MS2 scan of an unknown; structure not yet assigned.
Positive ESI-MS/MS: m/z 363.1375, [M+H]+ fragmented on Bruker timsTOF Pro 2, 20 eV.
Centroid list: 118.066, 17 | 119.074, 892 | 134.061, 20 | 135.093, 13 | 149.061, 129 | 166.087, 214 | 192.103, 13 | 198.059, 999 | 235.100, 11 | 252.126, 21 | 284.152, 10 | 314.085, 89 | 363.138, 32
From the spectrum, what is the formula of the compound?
C18H22N2O4S
What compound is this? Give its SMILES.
c1(NS(C)(=O)=O)ccccc1C(C)NC(=O)c1cccc(COC)c1
